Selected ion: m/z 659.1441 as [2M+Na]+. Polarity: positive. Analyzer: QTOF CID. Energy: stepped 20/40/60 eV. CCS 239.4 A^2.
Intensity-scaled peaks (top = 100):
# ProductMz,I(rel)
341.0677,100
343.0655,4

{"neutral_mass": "318.0771", "formula": "C16H15ClN2O3", "precursor_ion": "C32H30Cl2N4NaO6+"}
